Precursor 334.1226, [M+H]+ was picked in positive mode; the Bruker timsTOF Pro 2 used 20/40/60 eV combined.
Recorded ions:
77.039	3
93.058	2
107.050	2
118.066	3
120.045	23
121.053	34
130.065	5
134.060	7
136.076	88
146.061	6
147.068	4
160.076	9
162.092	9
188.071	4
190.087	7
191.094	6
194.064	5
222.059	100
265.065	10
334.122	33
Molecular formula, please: C16H19N3O3S. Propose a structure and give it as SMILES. CCCc1nnc(SC2CCN(c3ccccc3OC)C2=O)o1.
